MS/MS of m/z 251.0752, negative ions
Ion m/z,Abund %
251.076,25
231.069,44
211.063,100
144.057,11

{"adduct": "[M-H]-", "formula": "C11H10F2N4O", "precursor_ion": "C11H9F2N4O-", "fragments": "231.069 C11H8FN4O-, 211.063 C11H7N4O-, 144.057 C8H6N3-", "smiles": "O=C(NCC(F)F)c1cc(-c2ccncc2)[nH]n1", "instrument": "Bruker timsTOF Pro 2", "collision_energy": "20 eV", "ccs": "153.4"}
